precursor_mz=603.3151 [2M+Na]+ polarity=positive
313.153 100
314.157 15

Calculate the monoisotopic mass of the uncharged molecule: 290.1630. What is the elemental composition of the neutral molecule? C16H22N2O3. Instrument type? Bruker timsTOF Pro 2. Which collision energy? 60 eV. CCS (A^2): 250.1.
